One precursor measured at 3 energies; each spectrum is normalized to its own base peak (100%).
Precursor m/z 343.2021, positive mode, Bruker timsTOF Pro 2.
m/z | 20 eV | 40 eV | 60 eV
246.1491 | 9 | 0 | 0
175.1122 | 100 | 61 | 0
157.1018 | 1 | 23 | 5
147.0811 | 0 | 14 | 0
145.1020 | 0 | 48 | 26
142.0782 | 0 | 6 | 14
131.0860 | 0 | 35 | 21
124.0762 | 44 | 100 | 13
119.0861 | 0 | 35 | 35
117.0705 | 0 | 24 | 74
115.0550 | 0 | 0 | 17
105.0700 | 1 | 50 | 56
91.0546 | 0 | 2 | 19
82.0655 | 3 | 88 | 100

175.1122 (C12H15O+) is most intense at low collision energy but is overtaken by 82.0655 (C5H8N+) at high collision energy.
1. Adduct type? [M+H]+
2. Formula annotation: C20H26N2O3
3. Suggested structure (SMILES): Cc1ccc(C2(C(=O)NC(C)c3c(C)noc3C)CCOCC2)cc1
